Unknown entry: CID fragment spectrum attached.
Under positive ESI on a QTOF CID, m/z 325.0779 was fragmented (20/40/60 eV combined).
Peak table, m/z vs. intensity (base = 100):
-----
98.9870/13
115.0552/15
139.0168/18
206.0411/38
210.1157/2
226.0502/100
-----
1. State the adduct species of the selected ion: [M+H]+
2. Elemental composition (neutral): C15H11F3N2O3
3. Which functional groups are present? amide; nitrile; benzene ring; furan; trifluoromethyl
4. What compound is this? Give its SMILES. N#Cc1cccc(OCc2ccoc2C(=O)NCC(F)(F)F)c1
